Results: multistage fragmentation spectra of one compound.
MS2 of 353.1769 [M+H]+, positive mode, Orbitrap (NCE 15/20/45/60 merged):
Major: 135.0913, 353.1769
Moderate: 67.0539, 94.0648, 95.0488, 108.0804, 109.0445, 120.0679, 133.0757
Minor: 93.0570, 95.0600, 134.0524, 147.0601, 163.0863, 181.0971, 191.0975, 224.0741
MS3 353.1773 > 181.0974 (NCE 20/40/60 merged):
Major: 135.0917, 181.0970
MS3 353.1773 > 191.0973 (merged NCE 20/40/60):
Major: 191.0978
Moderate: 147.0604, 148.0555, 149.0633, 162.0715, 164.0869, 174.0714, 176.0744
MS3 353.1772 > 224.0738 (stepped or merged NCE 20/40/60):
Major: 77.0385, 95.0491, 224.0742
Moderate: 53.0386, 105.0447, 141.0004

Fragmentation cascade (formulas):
C20H22FN4O+ -(C9H10N2O)-> C11H12FN2+
C20H22FN4O+ -(C6H13N2O)-> C14H9FN2+
Give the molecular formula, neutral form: C20H21FN4O. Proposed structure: c1(F)ccc(C)c(C2(c3noc(C4CCc5cnn(C)c5C4)n3)CC2)c1.
